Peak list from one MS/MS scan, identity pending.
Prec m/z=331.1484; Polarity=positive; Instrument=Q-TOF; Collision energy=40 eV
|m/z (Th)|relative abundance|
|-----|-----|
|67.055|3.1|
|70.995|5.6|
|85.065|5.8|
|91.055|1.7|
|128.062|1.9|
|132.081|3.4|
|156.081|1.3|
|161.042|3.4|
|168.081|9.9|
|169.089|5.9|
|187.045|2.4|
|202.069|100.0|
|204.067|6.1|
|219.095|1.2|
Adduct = [M+H]+
Fragments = 202.069 C12H12NS+, 85.065 C5H9O+, 67.055 C5H7+
Formula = C18H22N2O2S
Rdbe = 9
Groups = amide, benzene ring, thiazole
Name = N-{[2-(2-phenylethyl)-1,3-thiazol-4-yl]methyl}oxane-3-carboxamide
Smiles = O=C(NCc1csc(CCc2ccccc2)n1)C1CCCOC1
